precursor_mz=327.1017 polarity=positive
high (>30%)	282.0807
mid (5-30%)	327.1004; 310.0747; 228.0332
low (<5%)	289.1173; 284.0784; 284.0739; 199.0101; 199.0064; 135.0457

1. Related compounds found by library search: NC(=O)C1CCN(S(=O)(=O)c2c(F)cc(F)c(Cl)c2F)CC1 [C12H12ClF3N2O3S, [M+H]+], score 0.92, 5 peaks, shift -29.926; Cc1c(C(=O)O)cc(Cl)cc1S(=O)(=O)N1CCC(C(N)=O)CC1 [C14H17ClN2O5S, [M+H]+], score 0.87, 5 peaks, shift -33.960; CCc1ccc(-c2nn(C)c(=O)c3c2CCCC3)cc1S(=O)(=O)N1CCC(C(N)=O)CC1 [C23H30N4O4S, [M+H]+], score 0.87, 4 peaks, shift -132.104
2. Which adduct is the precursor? [M+H]+
3. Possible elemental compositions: C14H18N2O5S (+2.4 ppm), C12H23O6PS (-2.7 ppm), C11H16F2N2O7 (+5.7 ppm), C8H18ClF3N4O4 (-7.5 ppm), C17H20F2S2 (-9.3 ppm); 75 CHNOPSFCl formulas within 10 ppm
4. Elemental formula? C14H18N2O5S
5. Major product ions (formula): 310.0747 C14H16NO5S+, 282.0807 C13H16NO4S+, 228.0332 C9H10NO4S+
6. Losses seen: H3N (ammonia) to 310.0747; CH3NO (formamide (or NH3 + CO)) to 282.0807
7. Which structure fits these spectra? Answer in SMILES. COC(=O)c1ccc(S(=O)(=O)N2CCCC(C(N)=O)C2)cc1
8. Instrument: Bruker timsTOF Pro 2
9. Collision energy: 20 eV
10. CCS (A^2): 173.4
